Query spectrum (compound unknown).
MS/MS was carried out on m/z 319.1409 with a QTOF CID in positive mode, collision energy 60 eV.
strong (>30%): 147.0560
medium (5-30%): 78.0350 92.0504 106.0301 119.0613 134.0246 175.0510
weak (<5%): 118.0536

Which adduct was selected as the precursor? [M+H]+
Theoretical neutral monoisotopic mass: 318.1328
Elemental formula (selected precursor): C15H19N4O4+
Which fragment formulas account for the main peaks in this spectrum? 175.0510 C9H7N2O2+; 147.0560 C8H7N2O+; 119.0613 C7H7N2+; 106.0301 C6H4NO+; 92.0504 C6H6N+
m/z 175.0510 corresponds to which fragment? C9H7N2O2+
Name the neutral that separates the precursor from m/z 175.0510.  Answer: C6H12N2O2
Elemental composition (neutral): C15H18N4O4
Equivalents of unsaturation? 9
Contained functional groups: amide; morpholine; furan; pyrazole
Report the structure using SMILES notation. CNC(=O)C1CN(C(=O)c2cn(C)nc2-c2ccoc2)CCO1
